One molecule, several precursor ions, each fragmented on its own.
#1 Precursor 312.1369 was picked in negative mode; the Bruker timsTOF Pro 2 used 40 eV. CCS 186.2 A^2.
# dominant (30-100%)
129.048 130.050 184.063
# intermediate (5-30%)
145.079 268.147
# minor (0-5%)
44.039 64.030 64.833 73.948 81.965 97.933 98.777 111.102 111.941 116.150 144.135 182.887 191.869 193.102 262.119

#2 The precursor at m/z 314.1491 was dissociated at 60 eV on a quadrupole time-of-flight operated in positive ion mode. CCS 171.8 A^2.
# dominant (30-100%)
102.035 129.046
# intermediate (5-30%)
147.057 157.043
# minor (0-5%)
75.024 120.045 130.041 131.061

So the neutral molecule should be 313.1442 from 312.1369 as [M-H]-; 313.1418 from 314.1491 as [M+H]+.
Which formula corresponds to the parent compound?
C17H19N3O3
MS2 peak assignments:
from the [M+H]+ precursor, 131.061 C8H7N2+; 129.046 C8H5N2+
Any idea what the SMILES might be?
O=C(O)CCC1CCCN(C(=O)c2ccc3nccnc3c2)C1
